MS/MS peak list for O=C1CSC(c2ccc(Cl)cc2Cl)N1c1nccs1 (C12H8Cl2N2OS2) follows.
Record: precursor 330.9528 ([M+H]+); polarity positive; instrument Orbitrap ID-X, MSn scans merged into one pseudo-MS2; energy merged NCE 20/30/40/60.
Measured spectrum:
330.9529:30 256.9698:68 220.9934:100 181.0163:8 163.0057:13 126.9958:33 111.0010:10 58.9949:21
